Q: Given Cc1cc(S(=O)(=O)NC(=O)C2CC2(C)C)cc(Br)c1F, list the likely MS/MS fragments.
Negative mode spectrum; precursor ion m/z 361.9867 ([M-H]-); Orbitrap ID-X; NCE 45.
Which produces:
strong (>30%): 78.9184 [Br-] 265.9287 [C7H6BrFNO2S-]
medium (5-30%): 41.9981 [CNO-] 202.9508 361.9867 [C13H14BrFNO3S-]
weak (<5%): 112.0764 [C6H10NO-] 250.9177
